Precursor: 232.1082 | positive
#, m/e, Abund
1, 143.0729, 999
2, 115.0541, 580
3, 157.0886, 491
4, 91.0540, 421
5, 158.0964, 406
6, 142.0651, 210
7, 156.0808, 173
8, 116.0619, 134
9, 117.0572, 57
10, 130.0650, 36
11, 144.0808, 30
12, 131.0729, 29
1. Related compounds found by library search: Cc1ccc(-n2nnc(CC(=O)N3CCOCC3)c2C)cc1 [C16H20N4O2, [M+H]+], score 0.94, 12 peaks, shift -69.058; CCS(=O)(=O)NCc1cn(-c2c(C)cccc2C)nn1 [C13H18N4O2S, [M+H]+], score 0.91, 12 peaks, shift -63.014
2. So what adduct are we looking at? [M+H]+
3. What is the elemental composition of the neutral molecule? C12H13N3O2
4. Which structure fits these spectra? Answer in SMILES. Cc1ccc(-n2nnc(CC(=O)O)c2C)cc1
5. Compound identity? 2-[5-methyl-1-(4-methylphenyl)-1H-1,2,3-triazol-4-yl]acetic acid
6. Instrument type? Orbitrap ID-X
7. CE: NCE 60
